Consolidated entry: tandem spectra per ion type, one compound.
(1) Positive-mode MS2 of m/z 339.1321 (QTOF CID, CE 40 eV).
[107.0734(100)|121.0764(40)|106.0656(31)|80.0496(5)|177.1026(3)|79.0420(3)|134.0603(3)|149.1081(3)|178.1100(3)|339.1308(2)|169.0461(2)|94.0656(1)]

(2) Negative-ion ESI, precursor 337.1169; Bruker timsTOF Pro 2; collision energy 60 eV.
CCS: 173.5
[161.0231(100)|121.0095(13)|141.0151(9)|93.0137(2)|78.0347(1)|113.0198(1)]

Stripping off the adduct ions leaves 338.1248 from 339.1321 as [M+H]+, 338.1242 from 337.1169 as [M-H]-.
FORMULA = C17H17F3N2O2
FRAGMENTS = from the [M-H]- precursor, 161.0231 C7H4F3O-; 121.0095 C7H2FO-
SMILES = CC(Oc1ccccc1C(F)(F)F)C(=O)NC(C)c1ccncc1
